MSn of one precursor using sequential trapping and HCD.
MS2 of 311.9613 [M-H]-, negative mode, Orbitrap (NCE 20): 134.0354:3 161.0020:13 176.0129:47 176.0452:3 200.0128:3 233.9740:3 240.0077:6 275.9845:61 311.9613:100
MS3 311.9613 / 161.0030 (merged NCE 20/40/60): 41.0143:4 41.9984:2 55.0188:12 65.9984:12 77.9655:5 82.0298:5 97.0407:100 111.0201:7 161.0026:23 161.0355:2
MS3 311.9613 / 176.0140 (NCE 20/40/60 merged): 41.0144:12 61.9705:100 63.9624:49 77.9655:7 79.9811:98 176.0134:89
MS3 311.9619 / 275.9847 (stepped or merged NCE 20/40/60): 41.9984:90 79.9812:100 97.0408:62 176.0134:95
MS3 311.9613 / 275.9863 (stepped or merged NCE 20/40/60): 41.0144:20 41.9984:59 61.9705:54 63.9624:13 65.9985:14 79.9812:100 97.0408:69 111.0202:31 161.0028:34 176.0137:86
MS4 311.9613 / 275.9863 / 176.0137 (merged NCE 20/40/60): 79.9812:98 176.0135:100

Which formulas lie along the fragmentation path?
C8H8Cl2N3O4S-, minus C4H3Cl2NO gives C4H5N2O3S-
C8H8Cl2N3O4S-, minus C4H2Cl2O gives C4H6N3O3S-
C8H8Cl2N3O4S-, minus ClH gives C8H7ClN3O4S-, minus C4HClO gives C4H6N3O3S-
formula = C8H9Cl2N3O4S
smiles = O=S(=O)(NC(=O)C1CC1(Cl)Cl)c1c(N)noc1C
